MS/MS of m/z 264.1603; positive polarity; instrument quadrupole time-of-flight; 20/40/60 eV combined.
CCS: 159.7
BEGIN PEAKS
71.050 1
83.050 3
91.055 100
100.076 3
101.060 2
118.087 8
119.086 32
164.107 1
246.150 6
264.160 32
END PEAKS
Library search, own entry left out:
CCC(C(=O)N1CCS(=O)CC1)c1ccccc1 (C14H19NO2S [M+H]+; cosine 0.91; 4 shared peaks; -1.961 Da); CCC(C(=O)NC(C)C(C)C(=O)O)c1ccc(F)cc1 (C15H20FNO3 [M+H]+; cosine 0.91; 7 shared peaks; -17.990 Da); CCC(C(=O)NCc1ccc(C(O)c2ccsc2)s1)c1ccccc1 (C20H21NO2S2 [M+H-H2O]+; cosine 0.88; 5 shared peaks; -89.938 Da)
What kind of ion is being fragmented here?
[M+H]+
Deduce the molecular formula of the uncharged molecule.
C15H21NO3
Calculated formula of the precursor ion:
C15H22NO3+
Hydrogen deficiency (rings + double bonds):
6
SMILES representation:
CCC(C(=O)NC1(CO)CCOC1)c1ccccc1
